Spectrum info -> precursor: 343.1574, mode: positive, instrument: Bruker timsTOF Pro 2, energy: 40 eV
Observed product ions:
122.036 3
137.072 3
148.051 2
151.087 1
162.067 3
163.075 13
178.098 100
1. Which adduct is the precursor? [M+H]+
2. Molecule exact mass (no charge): 342.1492
3. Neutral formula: C18H19FN4O2
4. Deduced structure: CC(C)(C)c1ncc(NC(=O)C(=O)N2CCc3cccc(F)c32)cn1
